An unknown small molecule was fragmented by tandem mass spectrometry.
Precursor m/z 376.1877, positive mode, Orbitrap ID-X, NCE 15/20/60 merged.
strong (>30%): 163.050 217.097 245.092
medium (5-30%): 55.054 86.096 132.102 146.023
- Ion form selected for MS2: [M+H]+
- What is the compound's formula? C19H25N3O5
- Likely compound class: Organic acids and derivatives / Carboxylic acids and derivatives
- What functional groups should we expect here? carboxylic acid; amide; benzene ring; pyrimidine
- What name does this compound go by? EiM07-17670
- SMILES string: CC(C)CC(NC(=O)C(C(C)C)n1c(=O)[nH]c2ccccc2c1=O)C(=O)O
